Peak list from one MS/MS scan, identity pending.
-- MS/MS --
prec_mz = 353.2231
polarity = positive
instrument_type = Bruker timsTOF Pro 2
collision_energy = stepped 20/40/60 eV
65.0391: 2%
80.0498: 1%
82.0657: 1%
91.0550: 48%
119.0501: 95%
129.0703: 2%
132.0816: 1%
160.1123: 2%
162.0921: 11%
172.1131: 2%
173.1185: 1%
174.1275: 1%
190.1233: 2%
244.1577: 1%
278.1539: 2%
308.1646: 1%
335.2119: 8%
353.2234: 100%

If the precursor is [M+H]+, then M = 353.2231 - 1.0073 = 352.2158 Da.
The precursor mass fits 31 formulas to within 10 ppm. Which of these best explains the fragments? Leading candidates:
C19H29FN2O3 -1.1 ppm, 99%
C22H28N2O2 +2.1 ppm, 99%
C17H29ClN6 +4.5 ppm, 94%
C15H25FN8O +6.5 ppm, 99%
C19H32N2O2S -7.5 ppm, 94%
Rather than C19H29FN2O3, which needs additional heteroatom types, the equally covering C22H28N2O2 is selected (+2.1 ppm, RDBE 10).
Proposed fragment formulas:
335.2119 C22H27N2O+, loss of water (H2O)
162.0921 C10H12NO+, loss of C12H17NO
119.0501 C8H7O+, loss of C14H22N2O
91.0550 C7H7+, loss of C15H22N2O2; benzyl/tropylium
Identity: 3-{[3-(hydroxymethyl)-3-phenylpiperidin-1-yl]methyl}-N,N-dimethylbenzamide, C22H28N2O2, structure CN(C)C(=O)c1cccc(CN2CCCC(CO)(c3ccccc3)C2)c1.
